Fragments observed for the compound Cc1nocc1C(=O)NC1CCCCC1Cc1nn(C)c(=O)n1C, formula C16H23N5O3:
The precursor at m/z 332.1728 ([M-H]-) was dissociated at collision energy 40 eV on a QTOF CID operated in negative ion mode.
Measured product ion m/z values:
175.1114 (100), 132.0560 (36), 249.1357 (10), 190.1346 (9), 232.1334 (6), 189.0788 (6), 126.0664 (5), 159.0928 (4)
